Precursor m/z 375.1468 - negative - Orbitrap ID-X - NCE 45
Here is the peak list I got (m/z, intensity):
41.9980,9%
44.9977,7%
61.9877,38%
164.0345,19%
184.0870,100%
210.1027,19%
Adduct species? [M-H]-
exact_mass_neutral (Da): 376.1535
Label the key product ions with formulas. 210.1027 C13H12N3-; 164.0345 C8H6NO3-; 41.9980 CNO-
What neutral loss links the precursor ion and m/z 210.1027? C8H7NO3
Proposed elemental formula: C21H20N4O3
Unsaturation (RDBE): 14
Best-matching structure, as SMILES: O=C(c1ccc2c(c1)OCO2)N1CCN(c2cc(-c3ccccc3)[nH]n2)CC1
